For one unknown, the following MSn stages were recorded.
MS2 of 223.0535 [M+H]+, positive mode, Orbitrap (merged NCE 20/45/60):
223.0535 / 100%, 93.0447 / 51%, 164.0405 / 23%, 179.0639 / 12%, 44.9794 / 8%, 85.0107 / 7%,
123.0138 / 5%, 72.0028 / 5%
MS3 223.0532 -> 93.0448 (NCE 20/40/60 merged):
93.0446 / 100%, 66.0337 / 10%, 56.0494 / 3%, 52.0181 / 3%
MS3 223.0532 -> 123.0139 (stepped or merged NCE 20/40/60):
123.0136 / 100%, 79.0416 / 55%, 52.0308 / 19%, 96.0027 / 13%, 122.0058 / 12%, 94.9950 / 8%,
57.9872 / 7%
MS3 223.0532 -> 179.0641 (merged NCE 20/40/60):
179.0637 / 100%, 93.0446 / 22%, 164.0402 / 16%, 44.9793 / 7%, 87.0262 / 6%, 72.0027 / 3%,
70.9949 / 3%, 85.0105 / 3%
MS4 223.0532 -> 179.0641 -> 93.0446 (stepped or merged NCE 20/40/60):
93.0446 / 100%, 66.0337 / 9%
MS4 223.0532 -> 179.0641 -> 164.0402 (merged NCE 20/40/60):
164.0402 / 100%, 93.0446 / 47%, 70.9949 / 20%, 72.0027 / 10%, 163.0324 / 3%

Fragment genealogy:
C10H11N2O2S+ -(C4H6NO2)-> C6H5NS+
C10H11N2O2S+ -(CO2)-> C9H11N2S+ -(CH3)-> C8H8N2S+
1. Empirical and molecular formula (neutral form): C10H10N2O2S
2. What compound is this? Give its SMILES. O=C(O)c1sc(-n2cccc2)nc1CC
